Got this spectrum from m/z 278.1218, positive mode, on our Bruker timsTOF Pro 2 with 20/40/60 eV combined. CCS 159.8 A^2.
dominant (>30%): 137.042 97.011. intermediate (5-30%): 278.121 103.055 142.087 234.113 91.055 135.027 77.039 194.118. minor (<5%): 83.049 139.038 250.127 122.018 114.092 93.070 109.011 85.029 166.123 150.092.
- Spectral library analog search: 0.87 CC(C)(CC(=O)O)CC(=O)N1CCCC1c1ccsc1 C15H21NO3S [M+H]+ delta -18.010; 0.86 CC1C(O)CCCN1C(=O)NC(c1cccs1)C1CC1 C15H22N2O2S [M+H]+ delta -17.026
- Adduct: [M+H-H2O]+
- Provide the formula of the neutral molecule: C15H21NO3S
- What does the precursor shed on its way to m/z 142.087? C8H8S
- Functional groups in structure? carboxylic acid, amide, pyrrolidine, thiophene
- Give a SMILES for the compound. CC(C)(CC(=O)O)CC(=O)N1CCCC1c1cccs1
